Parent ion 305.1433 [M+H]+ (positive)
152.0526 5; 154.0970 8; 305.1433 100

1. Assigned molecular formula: C15H20N4OS
2. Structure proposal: COc1nc(C)cc(N(C)Cc2nc3c(s2)CCCC3)n1
3. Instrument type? Orbitrap ID-X
4. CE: NCE 20
